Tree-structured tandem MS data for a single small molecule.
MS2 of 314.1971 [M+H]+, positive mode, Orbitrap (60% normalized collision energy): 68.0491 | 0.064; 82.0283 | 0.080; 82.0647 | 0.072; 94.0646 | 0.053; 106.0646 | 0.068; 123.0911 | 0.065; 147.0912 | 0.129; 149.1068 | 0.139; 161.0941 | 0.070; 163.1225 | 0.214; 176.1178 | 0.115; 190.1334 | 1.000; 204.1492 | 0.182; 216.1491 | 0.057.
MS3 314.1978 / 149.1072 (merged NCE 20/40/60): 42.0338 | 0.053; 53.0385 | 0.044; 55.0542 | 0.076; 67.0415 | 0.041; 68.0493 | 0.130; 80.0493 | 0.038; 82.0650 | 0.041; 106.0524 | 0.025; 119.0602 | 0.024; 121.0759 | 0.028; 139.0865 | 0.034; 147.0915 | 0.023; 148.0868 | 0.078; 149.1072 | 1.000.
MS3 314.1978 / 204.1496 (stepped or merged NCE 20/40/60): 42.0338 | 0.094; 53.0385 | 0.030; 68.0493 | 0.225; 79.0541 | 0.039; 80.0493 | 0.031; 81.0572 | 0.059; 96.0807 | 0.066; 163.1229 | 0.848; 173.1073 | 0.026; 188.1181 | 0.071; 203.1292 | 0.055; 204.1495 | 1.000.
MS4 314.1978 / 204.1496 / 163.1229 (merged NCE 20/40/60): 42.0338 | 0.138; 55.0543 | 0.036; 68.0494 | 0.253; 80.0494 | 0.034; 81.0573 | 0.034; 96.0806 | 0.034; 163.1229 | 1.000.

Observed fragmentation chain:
C17H24N5O+, minus C8H11N3O gives C9H13N2+
C17H24N5O+, minus C5H6N2O gives C12H18N3+, minus C2H3N gives C10H15N2+
{"formula": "C17H23N5O", "smiles": "Cc1nc(C2CC2)nc(N2CCN(Cc3cocn3)CC2)c1C", "name": "2-cyclopropyl-4,5-dimethyl-6-{4-[(1,3-oxazol-4-yl)methyl]piperazin-1-yl}pyrimidine"}
